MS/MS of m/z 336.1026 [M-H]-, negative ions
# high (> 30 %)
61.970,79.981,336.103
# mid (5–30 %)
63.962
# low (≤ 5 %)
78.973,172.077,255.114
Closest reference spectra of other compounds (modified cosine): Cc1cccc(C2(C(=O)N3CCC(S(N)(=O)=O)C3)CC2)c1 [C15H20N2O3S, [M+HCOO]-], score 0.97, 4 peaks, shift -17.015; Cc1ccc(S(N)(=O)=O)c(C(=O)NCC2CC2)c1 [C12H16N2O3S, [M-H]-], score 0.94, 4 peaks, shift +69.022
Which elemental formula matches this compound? C15H19N3O4S
Fragmentation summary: 79.981 H2NO2S-, 63.962 O2S-, 61.970 NOS-
Please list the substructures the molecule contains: amide; sulfonamide; benzene ring; pyrrolidine
What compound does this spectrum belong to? N-cyclopropyl-4-(3-sulfamoylpyrrolidine-1-carbonyl)benzamide
Annotated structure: NS(=O)(=O)C1CCN(C(=O)c2ccc(C(=O)NC3CC3)cc2)C1
Which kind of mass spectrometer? Orbitrap ID-X, MSn scans merged into one pseudo-MS2
Which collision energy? merged NCE 20/30/40/60
